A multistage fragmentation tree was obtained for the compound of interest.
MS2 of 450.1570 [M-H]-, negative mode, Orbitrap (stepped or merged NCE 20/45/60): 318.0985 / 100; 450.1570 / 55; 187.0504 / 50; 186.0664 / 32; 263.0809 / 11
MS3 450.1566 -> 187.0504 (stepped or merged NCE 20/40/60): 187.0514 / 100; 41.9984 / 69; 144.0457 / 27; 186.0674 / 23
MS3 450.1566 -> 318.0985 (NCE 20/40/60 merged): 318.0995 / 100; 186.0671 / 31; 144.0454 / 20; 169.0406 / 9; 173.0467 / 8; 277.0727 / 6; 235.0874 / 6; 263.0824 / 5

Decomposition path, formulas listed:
C26H20N5O3- -(C16H13N3O)-> C10H7N2O2-
C26H20N5O3- -(C9H8O)-> C17H12N5O2-
{"formula": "C26H21N5O3", "smiles": "O=C(CCc1ccccc1)Nc1cc(-c2ccco2)nn1-c1nc(=O)cc(-c2ccccc2)[nH]1"}
